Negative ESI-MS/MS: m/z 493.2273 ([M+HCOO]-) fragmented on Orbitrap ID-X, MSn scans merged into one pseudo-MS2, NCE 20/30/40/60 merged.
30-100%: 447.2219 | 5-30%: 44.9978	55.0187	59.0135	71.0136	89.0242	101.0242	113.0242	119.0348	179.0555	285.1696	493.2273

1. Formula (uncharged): C21H36O10
2. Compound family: Prenol lipids / Terpene glycosides
3. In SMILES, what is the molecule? CC(C)(OC1OC(CO)C(O)C(O)C1O)C1CCC(O)(CO)C2CC(=O)C(C)(O)C2C1
4. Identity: Atractyloside A
5. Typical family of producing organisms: Asteraceae
